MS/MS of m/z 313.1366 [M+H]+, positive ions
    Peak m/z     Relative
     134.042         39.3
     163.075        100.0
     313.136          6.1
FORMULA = C15H18F2N2O3
FRAGMENTS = 163.075 C10H11O2+; 134.042 C5H6F2NO+
SMILES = O=C(NCc1ccc2c(c1)OCCCO2)N1CCC(F)(F)C1
INSTRUMENT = Bruker timsTOF Pro 2
COLLISION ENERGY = 20 eV
CCS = 172.2
